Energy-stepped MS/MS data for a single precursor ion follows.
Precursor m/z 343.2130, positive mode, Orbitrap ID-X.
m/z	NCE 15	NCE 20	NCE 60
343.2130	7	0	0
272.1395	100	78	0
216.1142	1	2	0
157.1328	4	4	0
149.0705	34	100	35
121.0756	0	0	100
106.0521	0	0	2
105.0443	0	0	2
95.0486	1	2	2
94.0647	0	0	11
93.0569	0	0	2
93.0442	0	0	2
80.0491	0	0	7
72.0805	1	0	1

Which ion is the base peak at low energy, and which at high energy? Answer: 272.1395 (C15H18N3O2+) and 121.0756 (C7H9N2+), respectively.
1. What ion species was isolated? [M+H]+
2. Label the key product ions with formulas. 272.1395 C15H18N3O2+; 149.0705 C8H9N2O+; 121.0756 C7H9N2+; 94.0647 C6H8N+
3. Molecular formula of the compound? C19H26N4O2
4. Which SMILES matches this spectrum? Cc1ccc(C(CNC(=O)c2cnn(C)c2C2CC2)N2CCCC2)o1
